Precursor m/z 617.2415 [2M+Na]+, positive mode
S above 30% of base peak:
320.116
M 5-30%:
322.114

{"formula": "C12H19N5O2S", "instrument": "Bruker timsTOF Pro 2", "collision_energy": "20 eV", "ccs": "238.1"}
